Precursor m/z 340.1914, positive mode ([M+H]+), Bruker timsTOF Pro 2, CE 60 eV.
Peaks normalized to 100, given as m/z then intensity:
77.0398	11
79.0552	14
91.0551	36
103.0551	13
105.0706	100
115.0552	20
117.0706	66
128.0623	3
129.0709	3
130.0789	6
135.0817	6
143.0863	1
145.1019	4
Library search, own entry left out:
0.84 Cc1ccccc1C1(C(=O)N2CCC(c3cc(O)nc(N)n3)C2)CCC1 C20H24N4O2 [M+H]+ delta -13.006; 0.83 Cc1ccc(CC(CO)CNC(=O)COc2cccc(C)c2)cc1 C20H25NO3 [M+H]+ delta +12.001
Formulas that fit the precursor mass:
C18H26FNO4 (-1.4 ppm), C21H25NO3 (+2.0 ppm), C13H30ClN5OS (-5.4 ppm); 32 CHNOPSFCl formulas within 10 ppm
Which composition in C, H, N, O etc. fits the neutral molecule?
C21H25NO3
Which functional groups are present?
amide; alcohol; benzene ring
2D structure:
O=C(NCc1ccc(CCO)cc1)C1CCCOC1c1ccccc1
What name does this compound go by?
(2R,3R)-N-{[4-(2-hydroxyethyl)phenyl]methyl}-2-phenyloxane-3-carboxamide
